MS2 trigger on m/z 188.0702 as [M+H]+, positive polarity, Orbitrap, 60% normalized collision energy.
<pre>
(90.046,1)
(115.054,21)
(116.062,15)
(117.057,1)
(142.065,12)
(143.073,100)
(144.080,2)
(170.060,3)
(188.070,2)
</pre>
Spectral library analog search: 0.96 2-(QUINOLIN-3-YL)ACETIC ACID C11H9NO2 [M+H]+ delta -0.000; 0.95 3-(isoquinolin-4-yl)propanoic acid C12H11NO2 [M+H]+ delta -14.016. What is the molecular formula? C11H9NO2. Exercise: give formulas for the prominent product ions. 143.073 C10H9N+, 142.065 C10H8N+. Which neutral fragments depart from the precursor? CH2O2 (formic acid (or H2O + CO)) to 142.065. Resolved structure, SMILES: c1(CC(=O)O)cncc2ccccc12. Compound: 2-(isoquinolin-4-yl)acetic acid.
